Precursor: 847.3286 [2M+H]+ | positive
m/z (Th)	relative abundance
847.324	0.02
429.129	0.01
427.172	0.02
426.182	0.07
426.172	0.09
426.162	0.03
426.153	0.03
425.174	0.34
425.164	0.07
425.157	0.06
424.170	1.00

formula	C23H25N3O3S
rdbe	13
instrument	Bruker timsTOF Pro 2
collision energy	20 eV
ccs	277.1
